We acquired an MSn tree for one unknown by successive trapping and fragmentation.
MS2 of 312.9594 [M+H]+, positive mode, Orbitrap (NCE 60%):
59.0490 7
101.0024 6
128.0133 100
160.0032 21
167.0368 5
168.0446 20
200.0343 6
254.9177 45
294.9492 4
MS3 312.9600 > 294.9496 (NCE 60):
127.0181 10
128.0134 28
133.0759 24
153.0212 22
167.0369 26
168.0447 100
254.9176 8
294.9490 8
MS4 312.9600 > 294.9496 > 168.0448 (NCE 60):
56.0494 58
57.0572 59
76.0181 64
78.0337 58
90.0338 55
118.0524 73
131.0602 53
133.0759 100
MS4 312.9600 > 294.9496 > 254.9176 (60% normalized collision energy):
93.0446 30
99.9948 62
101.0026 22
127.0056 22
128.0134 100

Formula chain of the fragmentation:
C8H11ClIN2O+ -(H2O)-> C8H9ClIN2+ -(I)-> C8H9ClN2+
C8H11ClIN2O+ -(H2O)-> C8H9ClIN2+ -(C3H4)-> C5H5ClIN2+
formula: C8H10ClIN2O
smiles: CC(CO)Nc1cc(I)c(Cl)cn1
